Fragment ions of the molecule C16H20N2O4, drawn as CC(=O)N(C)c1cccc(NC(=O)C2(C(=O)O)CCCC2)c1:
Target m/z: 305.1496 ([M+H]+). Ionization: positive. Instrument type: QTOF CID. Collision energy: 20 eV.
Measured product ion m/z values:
mz:165.1024 int:78, mz:243.1498 int:34, mz:245.1297 int:53, mz:261.1606 int:100, mz:305.1505 int:71
CCS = 180.3
